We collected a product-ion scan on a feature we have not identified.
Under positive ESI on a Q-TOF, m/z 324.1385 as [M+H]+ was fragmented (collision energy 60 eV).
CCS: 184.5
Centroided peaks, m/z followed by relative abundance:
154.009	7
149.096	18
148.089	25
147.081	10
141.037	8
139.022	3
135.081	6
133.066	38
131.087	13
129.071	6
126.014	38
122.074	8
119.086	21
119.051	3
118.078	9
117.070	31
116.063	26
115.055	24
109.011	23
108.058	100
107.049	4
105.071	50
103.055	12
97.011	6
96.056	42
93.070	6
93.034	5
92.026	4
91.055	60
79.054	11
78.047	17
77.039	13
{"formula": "C15H21N3O3S", "smiles": "COc1cc(C)c(S(=O)(=O)Nc2c[nH]nc2C)cc1C(C)C"}
